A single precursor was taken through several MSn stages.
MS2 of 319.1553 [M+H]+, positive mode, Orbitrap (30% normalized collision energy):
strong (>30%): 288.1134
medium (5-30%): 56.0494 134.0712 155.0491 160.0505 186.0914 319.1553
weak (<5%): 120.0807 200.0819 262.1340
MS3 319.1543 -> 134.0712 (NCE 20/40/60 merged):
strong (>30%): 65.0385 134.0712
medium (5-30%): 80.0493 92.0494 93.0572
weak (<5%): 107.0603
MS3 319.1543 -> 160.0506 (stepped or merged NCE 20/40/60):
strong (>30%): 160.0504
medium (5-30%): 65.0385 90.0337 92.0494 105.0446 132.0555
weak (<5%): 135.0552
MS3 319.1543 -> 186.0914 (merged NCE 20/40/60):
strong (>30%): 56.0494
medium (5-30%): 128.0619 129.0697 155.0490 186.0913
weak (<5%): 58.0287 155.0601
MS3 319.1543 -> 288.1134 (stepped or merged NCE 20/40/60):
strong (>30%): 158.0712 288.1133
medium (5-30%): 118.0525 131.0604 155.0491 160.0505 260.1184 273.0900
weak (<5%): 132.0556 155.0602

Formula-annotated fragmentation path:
C19H19N4O+ -(C12H11NO)-> C7H8N3+
C19H19N4O+ -(C7H7N3)-> C12H12NO+
C19H19N4O+ -(CH5N)-> C18H14N3O+
{"formula": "C19H18N4O", "smiles": "CNC(=O)C1=C(C)Nc2nc3ccccc3n2C1c1ccccc1"}
